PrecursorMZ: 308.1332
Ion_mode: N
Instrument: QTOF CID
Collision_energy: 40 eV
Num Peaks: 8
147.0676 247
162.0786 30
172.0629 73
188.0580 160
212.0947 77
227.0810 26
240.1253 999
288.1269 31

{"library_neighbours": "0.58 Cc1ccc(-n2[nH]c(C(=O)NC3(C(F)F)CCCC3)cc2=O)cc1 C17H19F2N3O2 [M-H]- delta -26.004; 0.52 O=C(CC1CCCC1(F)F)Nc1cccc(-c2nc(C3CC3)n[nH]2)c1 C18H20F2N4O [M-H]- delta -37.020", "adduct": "[M-H]-", "formula": "C14H17F2N5O", "fragments": "240.1253 C13H14N5-; 188.0580 C8H6N5O-; 147.0676 C7H7N4-", "groups": "amide; imidazole; pyrazole", "smiles": "Cn1ccnc1-c1cc(NC(=O)C2(C(F)F)CCCC2)[nH]n1"}
